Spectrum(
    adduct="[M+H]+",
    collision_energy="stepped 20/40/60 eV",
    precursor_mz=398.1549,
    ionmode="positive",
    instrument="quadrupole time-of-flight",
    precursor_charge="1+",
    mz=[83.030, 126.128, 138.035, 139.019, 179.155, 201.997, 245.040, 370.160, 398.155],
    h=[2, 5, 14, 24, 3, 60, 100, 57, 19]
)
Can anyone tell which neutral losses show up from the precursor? CO (carbon monoxide) to 370.160
Molecular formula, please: C18H24FN3O4S
Canonical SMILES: NS(=O)(=O)c1ccc(C(=O)N2CCNC(=O)C2CC2CCCCC2)c(F)c1
